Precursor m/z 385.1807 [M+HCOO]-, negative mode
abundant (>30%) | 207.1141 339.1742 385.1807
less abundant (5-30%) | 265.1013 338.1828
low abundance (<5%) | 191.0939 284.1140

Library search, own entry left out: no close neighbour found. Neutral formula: C17H28N2O3S. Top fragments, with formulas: 339.1742 C17H27N2O3S-; 265.1013 C13H17N2O2S-; 207.1141 C11H15N2O2-. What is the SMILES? CCOc1cccc(C(C)NC(=O)NCCS(=O)C(C)(C)C)c1. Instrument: Bruker timsTOF Pro 2. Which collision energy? stepped 20/40/60 eV. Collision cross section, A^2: 194.7.
